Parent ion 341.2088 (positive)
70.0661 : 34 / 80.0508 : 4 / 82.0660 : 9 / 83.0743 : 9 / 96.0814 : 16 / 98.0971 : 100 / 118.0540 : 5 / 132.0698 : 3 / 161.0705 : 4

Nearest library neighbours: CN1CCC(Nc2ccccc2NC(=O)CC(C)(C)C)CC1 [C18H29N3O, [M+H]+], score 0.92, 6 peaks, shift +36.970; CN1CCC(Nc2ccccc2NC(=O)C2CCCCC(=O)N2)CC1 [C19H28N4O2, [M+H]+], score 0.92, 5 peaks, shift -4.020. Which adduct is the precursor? [M+H]+. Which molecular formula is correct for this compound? C18H24N6O. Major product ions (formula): 161.0705 C9H9N2O+; 118.0540 C7H6N2+; 98.0971 C6H12N+; 96.0814 C6H10N+; 83.0743 C5H9N+; 82.0660 C5H8N+; 80.0508 C5H6N+; 70.0661 C4H8N+. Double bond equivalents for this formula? 10. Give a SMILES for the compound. CN1CCC(n2cc(NC(=O)c3ccc(NC4CC4)nc3)cn2)CC1. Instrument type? Bruker timsTOF Pro 2. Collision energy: 60 eV. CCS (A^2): 197.6.
